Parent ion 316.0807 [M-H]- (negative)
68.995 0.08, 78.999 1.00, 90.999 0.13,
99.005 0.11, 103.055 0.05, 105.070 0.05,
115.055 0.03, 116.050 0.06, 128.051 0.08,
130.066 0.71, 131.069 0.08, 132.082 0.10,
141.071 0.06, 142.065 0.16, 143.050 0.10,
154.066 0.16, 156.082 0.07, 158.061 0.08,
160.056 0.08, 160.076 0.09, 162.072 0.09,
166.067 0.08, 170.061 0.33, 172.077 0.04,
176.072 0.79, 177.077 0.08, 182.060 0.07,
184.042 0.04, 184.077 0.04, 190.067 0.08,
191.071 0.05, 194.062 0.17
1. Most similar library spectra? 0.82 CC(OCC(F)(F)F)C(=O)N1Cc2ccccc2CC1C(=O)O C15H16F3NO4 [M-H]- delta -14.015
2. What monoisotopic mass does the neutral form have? 317.0875
3. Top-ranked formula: C14H14F3NO4
4. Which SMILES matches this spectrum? O=C(O)C1Cc2ccccc2CN1C(=O)COCC(F)(F)F
5. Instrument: Bruker timsTOF Pro 2
6. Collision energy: 40 eV
7. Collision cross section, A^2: 179.5
